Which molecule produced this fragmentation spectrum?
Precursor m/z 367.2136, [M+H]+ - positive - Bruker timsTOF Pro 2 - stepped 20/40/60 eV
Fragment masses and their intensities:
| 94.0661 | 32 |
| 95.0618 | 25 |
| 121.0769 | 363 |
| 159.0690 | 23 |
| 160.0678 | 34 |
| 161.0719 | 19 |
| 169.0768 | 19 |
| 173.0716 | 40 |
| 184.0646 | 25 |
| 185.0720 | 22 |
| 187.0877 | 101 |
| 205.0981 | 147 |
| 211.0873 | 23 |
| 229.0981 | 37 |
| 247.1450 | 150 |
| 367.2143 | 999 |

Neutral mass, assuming [M+H]+: 367.2136 - 1.0073 = 366.2063 Da.
Neutral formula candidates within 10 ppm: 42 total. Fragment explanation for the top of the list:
C21H26N4O2 +2.0 ppm, 97%
C16H27ClN8 +4.4 ppm, 93%
C14H23FN10O +6.3 ppm, 95%
Fragment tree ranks C21H26N4O2 first (+2.0 ppm, RDBE 11).
Assigned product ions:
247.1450 C14H19N2O2+, loss of C7H8N2
229.0981 C13H13N2O2+, loss of C8H14N2
187.0877 C11H11N2O+, loss of C10H16N2O
173.0716 C10H9N2O+, loss of C11H18N2O
121.0769 C7H9N2+, loss of C14H18N2O2
94.0661 C6H8N+, loss of C15H19N3O2
Matched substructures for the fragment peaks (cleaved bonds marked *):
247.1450 *OCCN(*)c1ccnc2c(OCCC)cccc12
229.0981 *Oc1cccc2c(N3CCOC(*)C3)ccnc12
121.0769 *CC(*)Cn1cc(C)cn1
Structure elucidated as CCCOc1cccc2c(N3CCOC(Cn4cc(C)cn4)C3)ccnc12; its formula is C21H26N4O2.
